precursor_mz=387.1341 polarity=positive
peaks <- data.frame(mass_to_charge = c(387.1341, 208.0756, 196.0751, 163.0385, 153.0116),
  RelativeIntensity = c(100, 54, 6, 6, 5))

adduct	[M+H]+
candidate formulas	C23H18N2O4 (+0.4 ppm), C16H28Cl2O6 (+1.4 ppm), C11H18F4N8OS (+2.0 ppm), C10H20ClF5N6O2 (+3.1 ppm); 76 CHNOPSFCl formulas within 5 ppm
formula	C23H18N2O4
fragments	208.0756 C14H10NO+; 196.0751 C13H10NO+; 163.0385 C9H7O3+
rdbe	16
smiles	c12ccccc1nc(-c1ccc(CNC(=O)c3ccc4c(c3)OCCO4)cc1)o2
instrument	Orbitrap ID-X
collision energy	20% (normalized)
